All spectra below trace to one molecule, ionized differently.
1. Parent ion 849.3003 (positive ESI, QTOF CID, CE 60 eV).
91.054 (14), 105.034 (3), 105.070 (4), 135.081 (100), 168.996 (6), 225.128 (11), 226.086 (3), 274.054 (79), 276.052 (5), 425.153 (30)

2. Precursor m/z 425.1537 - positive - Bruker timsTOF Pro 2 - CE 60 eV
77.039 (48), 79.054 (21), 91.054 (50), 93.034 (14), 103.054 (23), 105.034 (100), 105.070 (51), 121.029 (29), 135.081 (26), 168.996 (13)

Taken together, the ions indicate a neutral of 424.1465 from 849.3003 as [2M+H]+, 424.1464 from 425.1537 as [M+H]+.
Which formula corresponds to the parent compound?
C23H24N2O4S
Exercise: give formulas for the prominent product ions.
from the [2M+H]+ precursor, 274.054 C14H12NO3S+; 168.996 C7H5O3S+; 135.081 C9H11O+; 105.070 C8H9+; 91.054 C7H7+
Structure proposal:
COc1ccccc1CCNC(=O)c1cccc(S(=O)(=O)NCc2ccccc2)c1
